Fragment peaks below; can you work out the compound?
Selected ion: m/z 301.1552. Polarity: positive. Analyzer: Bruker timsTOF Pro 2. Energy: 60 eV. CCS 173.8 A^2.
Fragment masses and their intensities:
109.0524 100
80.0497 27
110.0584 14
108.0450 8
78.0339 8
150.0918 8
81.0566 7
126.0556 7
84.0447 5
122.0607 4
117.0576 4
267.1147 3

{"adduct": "[M+H]+", "neutral_mass": "300.1474", "precursor_ion": "C17H21N2O3+", "fragments": "150.0918 C9H12NO+; 109.0524 C6H7NO+; 108.0450 C6H6NO+; 80.0497 C5H6N+; 78.0339 C5H4N+", "formula": "C17H20N2O3", "rdbe": "9", "groups": "amide; phenol; benzene ring; pyridine", "smiles": "Cc1cc(O)c(C(C)C)cc1NC(=O)c1ccn(C)c(=O)c1"}
